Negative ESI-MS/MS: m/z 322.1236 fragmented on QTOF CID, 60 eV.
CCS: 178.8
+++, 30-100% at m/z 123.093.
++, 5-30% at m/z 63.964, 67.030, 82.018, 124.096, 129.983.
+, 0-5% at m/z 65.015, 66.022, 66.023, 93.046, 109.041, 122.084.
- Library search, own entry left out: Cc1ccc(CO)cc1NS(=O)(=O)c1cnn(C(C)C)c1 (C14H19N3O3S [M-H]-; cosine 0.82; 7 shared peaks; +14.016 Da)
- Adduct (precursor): [M-H]-
- Which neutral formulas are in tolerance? C9H20F3N3O6 (+1.4 ppm), C15H21N3O3S (+1.6 ppm), C13H18FN7S (-6.1 ppm), C17H22ClNO3 (+6.4 ppm), C14H24Cl2FN3 (-7.0 ppm); 42 CHNOPSFCl formulas within 10 ppm
- Which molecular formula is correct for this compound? C15H21N3O3S
- Precursor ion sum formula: C15H20N3O3S-
- Determine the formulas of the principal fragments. 129.983 C3H2N2O2S-, 123.093 C7H11N2-, 93.046 C5H5N2-, 67.030 C3H3N2-, 66.023 C3H2N2-, 65.015 C3HN2-, 63.964 O2S-
- Predicted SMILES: CCC(C)n1cnc(S(=O)(=O)Nc2cc(CO)ccc2C)c1
- Proposed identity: 1-(butan-2-yl)-N-[5-(hydroxymethyl)-2-methylphenyl]-1H-imidazole-4-sulfonamide
